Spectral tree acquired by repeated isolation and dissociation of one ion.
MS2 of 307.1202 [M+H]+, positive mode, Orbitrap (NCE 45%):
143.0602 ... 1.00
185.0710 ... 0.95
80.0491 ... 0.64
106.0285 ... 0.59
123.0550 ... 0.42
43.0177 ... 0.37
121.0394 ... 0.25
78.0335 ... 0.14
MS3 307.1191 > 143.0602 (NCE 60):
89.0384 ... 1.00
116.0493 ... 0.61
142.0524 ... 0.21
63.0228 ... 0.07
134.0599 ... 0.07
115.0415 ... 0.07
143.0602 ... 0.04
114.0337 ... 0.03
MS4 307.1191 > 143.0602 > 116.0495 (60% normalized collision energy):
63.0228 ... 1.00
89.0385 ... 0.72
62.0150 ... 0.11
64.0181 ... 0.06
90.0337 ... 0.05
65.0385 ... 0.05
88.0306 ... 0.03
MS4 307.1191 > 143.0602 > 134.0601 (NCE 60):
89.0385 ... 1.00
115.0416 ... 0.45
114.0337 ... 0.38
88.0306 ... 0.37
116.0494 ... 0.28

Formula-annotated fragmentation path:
C17H15N4O2+ -(C8H8N2O2)-> C9H7N2+ -(CHN)-> C8H6N+
Elemental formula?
C17H14N4O2
Structure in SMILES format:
CC(=O)c1ccc2[nH]cc(C=NNC(=O)c3ccncc3)c2c1
Library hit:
N'-[(5-acetyl-1H-indol-3-yl)methylene]isonicotinohydrazide
